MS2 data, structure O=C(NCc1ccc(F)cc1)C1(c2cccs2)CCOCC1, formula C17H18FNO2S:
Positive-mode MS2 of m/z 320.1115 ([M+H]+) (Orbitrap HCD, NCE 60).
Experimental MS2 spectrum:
#1 83.049 95
#2 97.010 230
#3 109.010 566
#4 109.044 999
#5 111.026 143
#6 115.054 41
#7 123.026 229
#8 135.026 37
#9 135.060 116
#10 137.042 560
#11 139.021 57
#12 139.057 37
#13 149.042 66
#14 167.052 127
